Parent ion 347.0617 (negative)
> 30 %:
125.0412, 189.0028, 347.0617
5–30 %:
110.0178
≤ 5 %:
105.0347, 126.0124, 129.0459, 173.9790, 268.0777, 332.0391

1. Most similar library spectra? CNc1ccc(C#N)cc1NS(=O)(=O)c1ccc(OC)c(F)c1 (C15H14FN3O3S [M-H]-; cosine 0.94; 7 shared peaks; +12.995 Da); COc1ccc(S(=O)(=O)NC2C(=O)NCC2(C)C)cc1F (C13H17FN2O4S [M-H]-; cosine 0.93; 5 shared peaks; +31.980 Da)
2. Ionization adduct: [M-H]-
3. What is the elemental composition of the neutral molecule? C15H13FN4O3S
4. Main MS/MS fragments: 332.0391 C14H9FN4O3S-; 189.0028 C7H6FO3S-; 125.0412 C7H6FO-
5. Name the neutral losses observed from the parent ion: CH3 (a methyl radical) to 332.0391
6. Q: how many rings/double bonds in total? 11
7. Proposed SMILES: COc1ccc(S(=O)(=O)Nc2cc(-c3ccncc3)n[nH]2)cc1F
8. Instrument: Bruker timsTOF Pro 2
9. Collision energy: 20/40/60 eV combined
10. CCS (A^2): 179.2
